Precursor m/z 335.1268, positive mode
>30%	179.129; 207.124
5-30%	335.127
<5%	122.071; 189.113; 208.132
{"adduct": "[M+H]+", "formula": "C16H19ClN4O2", "precursor_ion": "C16H20ClN4O2+", "smiles": "Cc1c(C=NNC(=O)C(C)(C)Oc2ccc(Cl)cc2)cnn1C", "name": "2-(4-chlorophenoxy)-N'-[(1,5-dimethyl-1H-pyrazol-4-yl)methylene]-2-methylpropanohydrazide", "instrument": "Orbitrap ID-X", "collision_energy": "NCE 15%"}
